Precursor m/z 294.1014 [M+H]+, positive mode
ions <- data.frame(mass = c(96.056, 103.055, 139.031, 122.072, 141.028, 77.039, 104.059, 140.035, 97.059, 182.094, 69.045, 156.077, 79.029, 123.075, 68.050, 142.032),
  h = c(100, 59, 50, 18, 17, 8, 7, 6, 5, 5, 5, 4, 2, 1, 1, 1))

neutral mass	293.0931
candidate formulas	C12H15N5O2S (-1.8 ppm), C12H21ClNO3P (-2.2 ppm), C14H16ClN3O2 (+3.5 ppm), C9H13F6N3O (-7.4 ppm); 37 CHNOPSFCl formulas within 10 ppm
formula	C14H16ClN3O2
smiles	COC(=O)Cn1ccc(NC(C)c2ccccc2Cl)n1
instrument	Bruker timsTOF Pro 2
collision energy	40 eV
ccs	161.2
